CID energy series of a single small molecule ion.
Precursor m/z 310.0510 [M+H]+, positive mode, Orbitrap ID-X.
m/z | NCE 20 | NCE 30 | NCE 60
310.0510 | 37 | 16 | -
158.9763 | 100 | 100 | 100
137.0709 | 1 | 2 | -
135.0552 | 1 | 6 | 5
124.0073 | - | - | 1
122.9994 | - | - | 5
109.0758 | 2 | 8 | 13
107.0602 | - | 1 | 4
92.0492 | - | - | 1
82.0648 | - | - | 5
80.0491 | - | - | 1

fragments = 158.9763 C7H5Cl2+; 109.0758 C6H9N2+
formula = C14H13Cl2N3O
smiles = Cc1ncnc(C(=O)NCc2ccc(Cl)cc2Cl)c1C
name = N-[(2,4-Dichlorophenyl)methyl]-5,6-dimethylpyrimidine-4-carboxamide
